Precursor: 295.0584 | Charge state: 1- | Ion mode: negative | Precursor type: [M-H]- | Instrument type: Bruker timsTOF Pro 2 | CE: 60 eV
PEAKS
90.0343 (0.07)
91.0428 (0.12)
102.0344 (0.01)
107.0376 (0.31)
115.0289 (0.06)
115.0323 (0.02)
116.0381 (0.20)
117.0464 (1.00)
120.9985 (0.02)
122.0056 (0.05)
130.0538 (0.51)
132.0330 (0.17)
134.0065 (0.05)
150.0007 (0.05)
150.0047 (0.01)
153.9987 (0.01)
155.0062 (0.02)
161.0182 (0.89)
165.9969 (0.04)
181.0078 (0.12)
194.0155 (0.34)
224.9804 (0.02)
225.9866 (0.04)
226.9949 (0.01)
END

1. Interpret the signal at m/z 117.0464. C7H5N2-
2. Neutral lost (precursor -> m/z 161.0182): C5H10O2S
3. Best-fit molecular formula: C13H16N2O2S2
4. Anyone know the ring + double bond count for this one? 7
5. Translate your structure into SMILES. O=S1(=O)NC(CSC2CCCC2)=Nc2ccccc21
